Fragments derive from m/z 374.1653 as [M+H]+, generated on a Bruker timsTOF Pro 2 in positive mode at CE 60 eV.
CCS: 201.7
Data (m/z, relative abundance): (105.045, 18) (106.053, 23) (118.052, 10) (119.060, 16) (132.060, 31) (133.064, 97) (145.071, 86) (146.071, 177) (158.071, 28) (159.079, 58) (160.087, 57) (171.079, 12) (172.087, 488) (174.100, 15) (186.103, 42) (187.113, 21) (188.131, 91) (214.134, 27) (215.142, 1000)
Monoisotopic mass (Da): 373.1572. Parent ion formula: C18H24N5O2S+. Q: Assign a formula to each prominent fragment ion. 188.131 C12H16N2+, 186.103 C11H12N3+, 172.087 C10H10N3+, 160.087 C9H10N3+, 146.071 C8H8N3+, 132.060 C4H10N3S+. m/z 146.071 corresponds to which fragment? C8H8N3+. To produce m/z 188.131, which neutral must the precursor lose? C6H8N3O2S. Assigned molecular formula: C18H23N5O2S. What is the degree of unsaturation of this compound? 10. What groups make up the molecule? aniline nitrogen, sulfonamide, benzene ring, imidazole, pyrazole. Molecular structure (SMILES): CCn1cc(S(=O)(=O)Nc2ccc3[nH]c(C4CCCCC4)nc3c2)cn1. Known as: N-(2-cyclohexyl-1H-1,3-benzodiazol-5-yl)-1-ethyl-1H-pyrazole-4-sulfonamide.
